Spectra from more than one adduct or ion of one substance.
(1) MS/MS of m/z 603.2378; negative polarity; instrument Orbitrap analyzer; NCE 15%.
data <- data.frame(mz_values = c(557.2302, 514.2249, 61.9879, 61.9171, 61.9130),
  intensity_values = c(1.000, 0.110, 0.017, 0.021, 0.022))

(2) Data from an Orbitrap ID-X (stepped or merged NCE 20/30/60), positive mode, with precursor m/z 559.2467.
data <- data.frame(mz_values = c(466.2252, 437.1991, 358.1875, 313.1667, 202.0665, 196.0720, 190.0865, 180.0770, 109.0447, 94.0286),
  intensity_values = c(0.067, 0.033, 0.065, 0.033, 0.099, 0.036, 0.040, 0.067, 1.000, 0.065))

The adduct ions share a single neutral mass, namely 558.2396 from 603.2378 as [M+HCOO]-, 558.2394 from 559.2467 as [M+H]+.
1. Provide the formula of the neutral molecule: C30H31FN6O4
2. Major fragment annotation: from the [M+H]+ precursor, 466.2252 C25H29FN5O3+; 358.1875 C18H24N5O3+; 180.0770 C8H10N3O2+; 109.0447 C7H6F+; 94.0286 C5H4NO+
3. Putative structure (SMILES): COc1c(C)cc(NC(=O)c2nn(Cc3ccc(F)cc3)c3c2CN(C(=O)c2ccc[nH]2)CC3(C)C(N)=O)cc1C
